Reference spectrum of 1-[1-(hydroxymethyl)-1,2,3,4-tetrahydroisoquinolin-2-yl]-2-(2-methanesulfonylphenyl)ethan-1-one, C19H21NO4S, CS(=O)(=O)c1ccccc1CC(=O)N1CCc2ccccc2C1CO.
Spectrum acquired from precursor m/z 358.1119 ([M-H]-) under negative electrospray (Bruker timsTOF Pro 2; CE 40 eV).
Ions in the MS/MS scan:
78.987;18 [CH3O2S-], 91.056;10 [C7H7-], 103.056;4 [C8H7-], 130.067;3 [C9H8N-], 131.050;5 [C9H7O-], 133.011;4, 137.006;3 [C7H5OS-], 154.008;3 [C7H6O2S-], 155.017;85 [C7H7O2S-], 169.033;21 [C8H9O2S-]
195.013;100 [C9H7O3S-]
